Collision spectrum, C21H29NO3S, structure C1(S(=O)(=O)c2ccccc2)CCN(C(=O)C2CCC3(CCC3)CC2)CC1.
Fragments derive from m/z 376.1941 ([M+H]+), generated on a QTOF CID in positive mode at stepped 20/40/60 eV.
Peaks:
dominant (over 30%):
81.0702 226.0904 376.1954
intermediate (5 to 30%):
67.0547 79.0545 84.0810 123.1172 228.0879
Ion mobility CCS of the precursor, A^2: 193.1
